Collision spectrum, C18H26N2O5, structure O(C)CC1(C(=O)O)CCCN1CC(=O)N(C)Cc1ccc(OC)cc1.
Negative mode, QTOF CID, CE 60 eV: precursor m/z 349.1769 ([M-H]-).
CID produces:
strong (>30%): 118.0295 120.0451 [C7H6NO-] 134.0612 [C8H8NO-]
medium (5-30%): 92.0507 [C6H6N-] 93.0340 [C6H5O-] 107.0378 [C6H5NO-] 122.0604 [C7H8NO-] 146.0235 243.1119 [C14H15N2O2-]
weak (<5%): 92.0276 [C6H4O-] 107.0481 119.0519 [C8H7O-] 162.0542 [C9H8NO2-] 171.0690 [C11H9NO-] 267.0799
CCS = 187.2
